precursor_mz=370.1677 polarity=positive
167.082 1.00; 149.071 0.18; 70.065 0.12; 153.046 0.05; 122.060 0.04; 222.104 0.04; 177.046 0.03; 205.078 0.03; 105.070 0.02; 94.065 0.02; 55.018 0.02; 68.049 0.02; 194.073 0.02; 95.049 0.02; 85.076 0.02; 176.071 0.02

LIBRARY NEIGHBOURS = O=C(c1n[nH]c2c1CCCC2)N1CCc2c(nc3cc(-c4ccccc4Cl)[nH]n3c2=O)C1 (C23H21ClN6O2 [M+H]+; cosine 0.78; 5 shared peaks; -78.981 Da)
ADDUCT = [M+H]+
NEUTRAL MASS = 369.1601
CANDIDATE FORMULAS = C13H25ClF5N3O (-0.6 ppm), C19H20FN5O2 (+0.9 ppm), C16H24ClF4N3 (+2.5 ppm), C8H23ClF3N9O2 (-3.0 ppm), C15H29Cl2N3O3 (+4.9 ppm); 30 CHNOPSFCl formulas within 5 ppm
FORMULA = C19H20FN5O2
FRAGMENTS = 153.046 C7H6FN2O+, 149.071 C8H9N2O+, 70.065 C4H8N+
DIAGNOSTIC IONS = 70.065 = pyrrolinium (proline/pyrrolidine immonium)
SMILES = N(c1nc2c(F)cccc2o1)C1CCN(C(=O)c2n[nH]c3c2CCCC3)C1
INSTRUMENT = Orbitrap ID-X
COLLISION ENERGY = 60% (normalized)
